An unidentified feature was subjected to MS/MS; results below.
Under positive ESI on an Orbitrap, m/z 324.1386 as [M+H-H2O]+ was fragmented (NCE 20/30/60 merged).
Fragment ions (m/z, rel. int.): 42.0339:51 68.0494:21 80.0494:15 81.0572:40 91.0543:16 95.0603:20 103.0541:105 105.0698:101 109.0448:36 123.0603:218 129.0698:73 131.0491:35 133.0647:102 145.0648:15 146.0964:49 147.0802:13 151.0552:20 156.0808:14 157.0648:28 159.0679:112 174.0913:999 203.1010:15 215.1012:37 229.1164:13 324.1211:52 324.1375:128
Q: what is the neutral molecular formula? C20H20FNO3. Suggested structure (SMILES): c1(CCC(=O)NCC(C)(O)c2cc3ccccc3o2)ccccc1F.
